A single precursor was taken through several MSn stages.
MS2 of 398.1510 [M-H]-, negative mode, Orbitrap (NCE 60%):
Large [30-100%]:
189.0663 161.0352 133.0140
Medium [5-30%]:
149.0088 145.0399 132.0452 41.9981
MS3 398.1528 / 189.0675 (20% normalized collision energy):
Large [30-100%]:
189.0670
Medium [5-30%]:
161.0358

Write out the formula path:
C21H21FN3O4-, minus C11H12FNO2 gives C10H9N2O2-
1. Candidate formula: C21H22FN3O4
2. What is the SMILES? CCn1c(=O)c2ccccc2n(CC(=O)NC(C)c2cc(F)ccc2OC)c1=O
